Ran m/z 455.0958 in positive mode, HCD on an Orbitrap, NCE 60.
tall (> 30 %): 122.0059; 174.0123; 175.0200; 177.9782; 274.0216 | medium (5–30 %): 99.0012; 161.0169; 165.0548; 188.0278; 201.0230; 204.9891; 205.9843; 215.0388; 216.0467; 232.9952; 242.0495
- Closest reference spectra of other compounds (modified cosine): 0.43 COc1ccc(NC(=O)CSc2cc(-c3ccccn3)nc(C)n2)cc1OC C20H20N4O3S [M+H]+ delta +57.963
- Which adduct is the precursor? [M+H]+
- Provide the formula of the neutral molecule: C20H18N6O3S2
- MS2 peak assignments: 274.0216 C11H8N5S2+, 215.0388 C10H7N4S+, 201.0230 C9H5N4S+, 165.0548 C9H9O3+, 161.0169 C8H5N2S+
- Functional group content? amide; methoxy; aniline nitrogen; benzene ring
- Propose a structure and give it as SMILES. O=C(NC(=S)Nc1cccc(-c2nn3c(C)nnc3s2)c1)c1c(OC)cccc1OC
